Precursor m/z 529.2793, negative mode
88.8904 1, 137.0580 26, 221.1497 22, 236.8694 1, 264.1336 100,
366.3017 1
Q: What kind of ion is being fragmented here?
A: [2M-H]-
Q: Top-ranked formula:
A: C13H19N3O3
Q: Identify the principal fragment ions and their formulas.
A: 264.1336 C13H18N3O3-
Q: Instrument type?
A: Bruker timsTOF Pro 2
Q: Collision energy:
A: stepped 20/40/60 eV
Q: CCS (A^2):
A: 233.1
